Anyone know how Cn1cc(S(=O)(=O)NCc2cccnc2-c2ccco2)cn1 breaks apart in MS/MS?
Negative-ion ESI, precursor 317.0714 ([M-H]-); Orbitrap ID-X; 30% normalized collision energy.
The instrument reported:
Peak m/z & rel_int & Ion \\
145.0069 & 100 &  \\
81.0452 & 66 & C4H5N2- \\
317.0702 & 28 & C14H13N4O3S- \\
77.9649 & 7 & NO2S- \\
144.0447 & 6 &  \\
64.9697 & 4 & HO2S- \\
63.9618 & 3 & O2S- \\
